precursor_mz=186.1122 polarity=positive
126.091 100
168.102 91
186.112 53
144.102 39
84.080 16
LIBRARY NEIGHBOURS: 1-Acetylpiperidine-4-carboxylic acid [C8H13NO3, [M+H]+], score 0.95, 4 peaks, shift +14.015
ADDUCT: [M+H]+
CANDIDATE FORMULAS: C9H15NO3 (-1.5 ppm)
FORMULA: C9H15NO3
FRAGMENTS: 168.102 C9H14NO2+; 144.102 C7H14NO2+; 126.091 C7H12NO+
DIAGNOSTIC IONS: 84.080 = tetrahydropyridinium (piperidine type)
RDBE: 3
SMILES: CC(=O)N1CCCCC1CC(=O)O
NAME: 1-Acetyl-2-piperidineacetic Acid
INSTRUMENT: Orbitrap ID-X
COLLISION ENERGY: NCE 15
